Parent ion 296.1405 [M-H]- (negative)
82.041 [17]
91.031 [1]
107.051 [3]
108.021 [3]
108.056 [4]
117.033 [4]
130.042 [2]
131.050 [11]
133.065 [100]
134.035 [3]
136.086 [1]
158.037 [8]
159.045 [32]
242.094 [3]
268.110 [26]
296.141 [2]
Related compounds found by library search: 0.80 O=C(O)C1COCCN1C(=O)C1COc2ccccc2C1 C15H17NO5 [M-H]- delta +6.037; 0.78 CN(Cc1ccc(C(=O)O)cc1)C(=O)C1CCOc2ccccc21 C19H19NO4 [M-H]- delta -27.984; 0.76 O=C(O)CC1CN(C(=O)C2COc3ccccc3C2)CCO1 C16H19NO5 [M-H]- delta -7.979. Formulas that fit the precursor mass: C17H19N3O2 (+0.2 ppm), C9H23N5O4S (+2.4 ppm), C16H24ClNO2 (-6.0 ppm); 24 CHNOPSFCl formulas within 10 ppm. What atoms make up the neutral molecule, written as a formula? C17H19N3O2. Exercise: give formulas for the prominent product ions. 268.110 C15H14N3O2-, 159.045 C10H7O2-, 133.065 C9H9O-. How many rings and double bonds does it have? 10. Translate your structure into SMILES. O=C(Nc1ccnn1C1CCC1)C1CC1c1cccc(O)c1. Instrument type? Bruker timsTOF Pro 2. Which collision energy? 40 eV. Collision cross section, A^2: 181.4.
